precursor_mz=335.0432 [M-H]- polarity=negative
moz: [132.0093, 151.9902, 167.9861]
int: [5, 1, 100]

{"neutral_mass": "336.0513", "candidate_formulas": "C13H17FO5S2 (+1.0 ppm), C10H13ClF4N2O4 (+1.4 ppm), C15H13ClN2O5 (-2.4 ppm); 109 CHNOPSFCl formulas within 10 ppm", "formula": "C15H13ClN2O5", "smiles": "O=C(O)COc1ccc(NC(=O)c2cc(C3CC3)no2)cc1Cl", "instrument": "Bruker timsTOF Pro 2", "collision_energy": "40 eV", "ccs": "181.8"}
